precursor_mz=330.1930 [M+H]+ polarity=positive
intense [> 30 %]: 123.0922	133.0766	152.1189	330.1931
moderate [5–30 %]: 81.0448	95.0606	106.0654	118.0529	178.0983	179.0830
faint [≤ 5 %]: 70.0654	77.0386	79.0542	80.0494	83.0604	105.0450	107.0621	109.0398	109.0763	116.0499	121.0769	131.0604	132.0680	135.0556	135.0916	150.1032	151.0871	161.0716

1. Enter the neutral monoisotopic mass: 329.1852
2. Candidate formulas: C12H26F3N5S (-1.1 ppm), C17H23N5O2 (+1.7 ppm), C9H28ClN9S (-6.0 ppm), C14H27N5O2S (-8.6 ppm); 26 CHNOPSFCl formulas within 10 ppm
3. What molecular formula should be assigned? C17H23N5O2
4. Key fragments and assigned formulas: 152.1189 C8H14N3+; 133.0766 C8H9N2+; 123.0922 C7H11N2+
5. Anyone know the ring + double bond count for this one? 9
6. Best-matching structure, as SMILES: O=C(c1c[nH]nc1C1CCOCC1)N1CCCC(c2ncc[nH]2)C1
7. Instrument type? Bruker timsTOF Pro 2
8. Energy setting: 20/40/60 eV combined
9. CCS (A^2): 174.6
